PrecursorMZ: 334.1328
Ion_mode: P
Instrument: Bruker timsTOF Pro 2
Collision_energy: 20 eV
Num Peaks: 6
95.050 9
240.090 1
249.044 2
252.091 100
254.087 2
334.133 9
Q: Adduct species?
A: [M+H]+
Q: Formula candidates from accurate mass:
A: C8H22ClFN7O2P (+3.0 ppm), C17H20ClN3O2 (+3.4 ppm), C10H16F5N5O2 (+9.3 ppm); 55 CHNOPSFCl formulas within 10 ppm
Q: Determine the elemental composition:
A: C17H20ClN3O2
Q: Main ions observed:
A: 252.091 C12H15ClN3O+, 95.050 C6H7O+
Q: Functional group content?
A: amide; pyridine; piperidine; furan; aryl chloride
Q: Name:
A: 3-chloro-N-[(3-methylfuran-2-yl)methyl]-5-(piperidine-1-carbonyl)pyridin-2-amine
Q: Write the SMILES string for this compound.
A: Cc1ccoc1CNc1ncc(C(=O)N2CCCCC2)cc1Cl
